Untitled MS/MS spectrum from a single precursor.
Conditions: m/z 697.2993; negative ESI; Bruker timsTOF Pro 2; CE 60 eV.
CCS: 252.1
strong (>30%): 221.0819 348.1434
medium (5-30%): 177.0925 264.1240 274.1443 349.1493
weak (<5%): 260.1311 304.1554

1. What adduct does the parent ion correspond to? [2M-H]-
2. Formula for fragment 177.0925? C11H13O2-
3. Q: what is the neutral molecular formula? C18H23NO6
4. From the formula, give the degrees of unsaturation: 8
5. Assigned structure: CC(C)(C(=O)N1CCOC(CC(=O)O)C1)c1ccc2c(c1)OCCO2
6. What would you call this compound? 2-{4-[2-(2,3-dihydro-1,4-benzodioxin-6-yl)-2-methylpropanoyl]morpholin-2-yl}acetic acid
